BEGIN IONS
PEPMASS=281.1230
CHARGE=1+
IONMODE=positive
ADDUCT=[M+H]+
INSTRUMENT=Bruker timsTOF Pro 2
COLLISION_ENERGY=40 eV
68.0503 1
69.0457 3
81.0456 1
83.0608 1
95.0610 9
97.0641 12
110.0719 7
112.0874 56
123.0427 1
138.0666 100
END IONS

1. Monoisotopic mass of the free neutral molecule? 280.1147
2. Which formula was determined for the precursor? C10H16F3N4O2+
3. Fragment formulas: 138.0666 C6H8N3O+; 112.0874 C5H10N3+; 69.0457 C3H5N2+
4. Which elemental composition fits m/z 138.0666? C6H8N3O+
5. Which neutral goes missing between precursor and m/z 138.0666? C4H8F3NO
6. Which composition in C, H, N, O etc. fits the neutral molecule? C10H15F3N4O2
7. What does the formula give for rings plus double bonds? 4
8. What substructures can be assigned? alcohol, urea, pyrazole, trifluoromethyl
9. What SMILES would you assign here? Cc1cc(NC(=O)NCCC(O)C(F)(F)F)n(C)n1
